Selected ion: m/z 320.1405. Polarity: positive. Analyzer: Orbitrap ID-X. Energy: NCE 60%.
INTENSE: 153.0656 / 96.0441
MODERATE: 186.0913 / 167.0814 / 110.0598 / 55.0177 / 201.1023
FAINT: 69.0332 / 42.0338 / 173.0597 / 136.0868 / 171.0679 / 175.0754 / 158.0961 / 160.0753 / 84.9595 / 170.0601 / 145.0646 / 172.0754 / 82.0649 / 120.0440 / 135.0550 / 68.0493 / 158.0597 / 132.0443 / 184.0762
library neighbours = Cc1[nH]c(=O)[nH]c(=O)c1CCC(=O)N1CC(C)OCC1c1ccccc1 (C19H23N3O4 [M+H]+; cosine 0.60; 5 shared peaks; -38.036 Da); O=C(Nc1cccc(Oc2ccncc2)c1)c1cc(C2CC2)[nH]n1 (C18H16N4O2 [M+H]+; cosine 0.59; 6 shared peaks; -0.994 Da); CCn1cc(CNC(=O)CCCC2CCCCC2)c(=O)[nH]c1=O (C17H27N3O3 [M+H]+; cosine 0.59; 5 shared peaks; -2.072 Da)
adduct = [M+H]+
candidate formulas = C16H18FN3O3 (0.0 ppm), C17H22NO3P (-1.6 ppm), C11H21F4N3OS (-2.9 ppm); 21 CHNOPSFCl formulas within 5 ppm
formula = C16H18FN3O3
precursor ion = C16H19FN3O3+
fragments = 167.0814 C8H11N2O2+, 153.0656 C7H9N2O2+, 55.0177 C3H3O+, 42.0338 C2H4N+
groups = amide, benzene ring, pyrimidine, aryl fluoride
smiles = Cc1ccc(NC(=O)CCc2c(C)[nH]c(=O)n(C)c2=O)cc1F
